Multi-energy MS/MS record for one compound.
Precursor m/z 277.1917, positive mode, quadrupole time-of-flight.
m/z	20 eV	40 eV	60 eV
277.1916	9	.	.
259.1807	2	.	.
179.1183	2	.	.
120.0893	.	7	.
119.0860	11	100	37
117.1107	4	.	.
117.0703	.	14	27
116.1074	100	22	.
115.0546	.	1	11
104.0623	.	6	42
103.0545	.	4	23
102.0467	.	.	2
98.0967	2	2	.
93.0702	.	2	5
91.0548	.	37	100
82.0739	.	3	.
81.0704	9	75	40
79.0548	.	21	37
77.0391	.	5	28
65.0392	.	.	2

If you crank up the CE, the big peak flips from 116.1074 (C6H14NO+) to 91.0548 (C7H7+).
Which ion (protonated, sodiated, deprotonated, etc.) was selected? [M+H]+
What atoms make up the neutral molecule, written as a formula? C16H24N2O2
Structure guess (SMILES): CCc1ccc(CNC(=O)NC2CCC(CO)C2)cc1
